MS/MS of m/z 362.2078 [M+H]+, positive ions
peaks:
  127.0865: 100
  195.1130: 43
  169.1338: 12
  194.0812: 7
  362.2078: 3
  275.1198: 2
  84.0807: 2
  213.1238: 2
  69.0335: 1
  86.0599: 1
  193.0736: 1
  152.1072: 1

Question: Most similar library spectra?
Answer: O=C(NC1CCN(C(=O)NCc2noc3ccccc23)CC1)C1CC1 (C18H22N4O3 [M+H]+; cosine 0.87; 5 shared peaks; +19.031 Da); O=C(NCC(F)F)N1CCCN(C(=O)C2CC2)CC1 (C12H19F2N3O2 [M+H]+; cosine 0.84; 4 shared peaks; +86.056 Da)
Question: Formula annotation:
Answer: C19H27N3O4
Question: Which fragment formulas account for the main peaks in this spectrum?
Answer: 195.1130 C10H15N2O2+; 169.1338 C9H17N2O+; 127.0865 C6H11N2O+
Question: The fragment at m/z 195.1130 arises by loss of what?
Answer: C9H13NO2
Question: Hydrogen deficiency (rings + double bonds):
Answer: 8
Question: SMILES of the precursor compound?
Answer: CCOc1cc(NC(=O)N2CCC(NC(=O)C3CC3)CC2)ccc1OC
Question: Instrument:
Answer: Orbitrap ID-X
Question: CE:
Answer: 20% (normalized)
